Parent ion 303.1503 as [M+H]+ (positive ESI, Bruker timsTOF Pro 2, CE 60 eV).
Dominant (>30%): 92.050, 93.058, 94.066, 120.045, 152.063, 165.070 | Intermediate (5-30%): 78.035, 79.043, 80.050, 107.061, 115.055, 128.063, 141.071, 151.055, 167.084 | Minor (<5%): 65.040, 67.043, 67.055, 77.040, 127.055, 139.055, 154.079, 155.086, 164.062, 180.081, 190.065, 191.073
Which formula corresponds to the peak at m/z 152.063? C12H8+. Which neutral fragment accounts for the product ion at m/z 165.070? C7H10N2O. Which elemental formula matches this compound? C20H18N2O. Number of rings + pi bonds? 13. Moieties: amide, benzene ring, pyridine. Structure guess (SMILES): O=C(Cc1ccncc1)NC1CC1c1cccc2ccccc12.
